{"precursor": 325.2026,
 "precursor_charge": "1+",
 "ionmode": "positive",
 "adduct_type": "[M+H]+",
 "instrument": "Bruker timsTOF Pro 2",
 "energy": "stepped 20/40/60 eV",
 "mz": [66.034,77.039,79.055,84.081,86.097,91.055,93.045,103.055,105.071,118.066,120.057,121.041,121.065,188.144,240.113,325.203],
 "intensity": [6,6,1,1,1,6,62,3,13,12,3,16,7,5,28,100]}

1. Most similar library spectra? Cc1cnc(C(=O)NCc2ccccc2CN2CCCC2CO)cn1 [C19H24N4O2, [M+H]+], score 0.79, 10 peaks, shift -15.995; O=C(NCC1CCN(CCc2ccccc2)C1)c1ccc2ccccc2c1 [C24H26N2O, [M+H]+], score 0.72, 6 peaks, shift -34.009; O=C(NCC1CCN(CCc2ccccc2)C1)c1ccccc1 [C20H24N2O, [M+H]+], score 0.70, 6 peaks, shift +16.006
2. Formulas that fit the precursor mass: C19H24N4O (+1.0 ppm), C11H28N6O3S (+3.0 ppm), C13H29ClN4O3 (+7.7 ppm), C16H28N4OS (-9.4 ppm); 25 CHNOPSFCl formulas within 10 ppm
3. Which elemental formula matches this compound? C19H24N4O
4. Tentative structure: Cc1cnc(C(=O)NCc2ccccc2CN2CCCCC2)cn1
